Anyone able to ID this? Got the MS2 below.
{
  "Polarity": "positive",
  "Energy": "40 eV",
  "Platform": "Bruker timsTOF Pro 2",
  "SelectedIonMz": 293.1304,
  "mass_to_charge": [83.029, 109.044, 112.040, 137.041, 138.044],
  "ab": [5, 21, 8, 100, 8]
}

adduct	[M+H]+
neutral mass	292.1223
precursor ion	C15H18FN2O3+
formula	C15H17FN2O3
rdbe	8
groups	amide, imide, benzene ring, aryl fluoride
smiles	Cc1cc(F)ccc1C(=O)NCCCN1C(=O)CCC1=O
name	N-[3-(2,5-dioxopyrrolidin-1-yl)propyl]-4-fluoro-2-methylbenzamide
